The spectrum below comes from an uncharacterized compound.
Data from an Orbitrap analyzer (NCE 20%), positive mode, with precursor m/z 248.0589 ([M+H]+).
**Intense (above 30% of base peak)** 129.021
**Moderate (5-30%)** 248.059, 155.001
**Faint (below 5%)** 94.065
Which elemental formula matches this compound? C12H10ClN3O. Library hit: Forchlorfenuron. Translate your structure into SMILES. O=C(Nc1ccccc1)Nc1ccnc(Cl)c1.
